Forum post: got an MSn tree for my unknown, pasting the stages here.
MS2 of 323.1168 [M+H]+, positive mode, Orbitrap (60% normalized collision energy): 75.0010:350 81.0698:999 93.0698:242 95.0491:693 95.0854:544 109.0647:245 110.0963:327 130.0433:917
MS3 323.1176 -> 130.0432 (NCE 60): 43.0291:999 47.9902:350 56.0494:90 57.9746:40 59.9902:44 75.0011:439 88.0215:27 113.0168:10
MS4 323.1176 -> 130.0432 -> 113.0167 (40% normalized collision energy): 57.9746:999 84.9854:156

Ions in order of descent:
C14H19N4O3S+ -(C10H11NO3)-> C4H8N3S+ -(H3N)-> C4H5N2S+
- Identify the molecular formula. C14H18N4O3S
- Proposed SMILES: CCc1nnc(NC(=O)CN2C(=O)C3CCCCC3C2=O)s1
